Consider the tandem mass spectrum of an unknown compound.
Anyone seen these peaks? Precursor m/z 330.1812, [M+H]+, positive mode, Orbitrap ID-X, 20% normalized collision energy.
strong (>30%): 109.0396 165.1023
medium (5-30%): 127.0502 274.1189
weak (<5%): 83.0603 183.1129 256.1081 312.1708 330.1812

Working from [M+H]+: M = 330.1812 - 1.0073 = 329.1739 Da.
We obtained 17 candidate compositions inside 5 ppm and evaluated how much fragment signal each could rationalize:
C18H23N3O3 -0.1 ppm, 100%
C11H23N9OS -2.1 ppm, 94%
C12H24N7O2P +3.1 ppm, 92%
C11H20FN9O2 +4.6 ppm, 92%
Looks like C18H23N3O3 is the answer: fragments fit, -0.1 ppm, RDBE 9.
Main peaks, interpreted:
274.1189 C14H16N3O3+, loss of butene (C4H8)
165.1023 C9H13N2O+, loss of C9H11NO2
109.0396 C5H5N2O+, loss of C13H19NO2
The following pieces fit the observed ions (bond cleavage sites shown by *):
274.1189 *n1ncc(C(=O)NCC(C(=O)O)c2ccccc2)c1C
165.1023 *C(=O)c1cnn(C(C)(C)C)c1C
109.0396 *C(=O)c1cnn(*)c1C
Answer: 3-[(1-tert-butyl-5-methyl-1H-pyrazol-4-yl)formamido]-2-phenylpropanoic acid; C18H23N3O3; Cc1c(C(=O)NCC(C(=O)O)c2ccccc2)cnn1C(C)(C)C
